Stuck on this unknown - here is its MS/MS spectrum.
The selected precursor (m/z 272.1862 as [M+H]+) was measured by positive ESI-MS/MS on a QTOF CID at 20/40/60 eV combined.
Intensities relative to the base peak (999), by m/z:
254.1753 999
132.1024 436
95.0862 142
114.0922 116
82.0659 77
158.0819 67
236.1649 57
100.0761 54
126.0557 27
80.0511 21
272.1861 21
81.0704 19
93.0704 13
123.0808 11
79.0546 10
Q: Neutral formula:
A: C14H25NO4
Q: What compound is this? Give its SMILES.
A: COC1CC(CO)N(C(=O)CC2(O)CCCCC2)C1
Q: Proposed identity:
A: 2-(1-hydroxycyclohexyl)-1-[(2S,4S)-2-(hydroxymethyl)-4-methoxypyrrolidin-1-yl]ethan-1-one
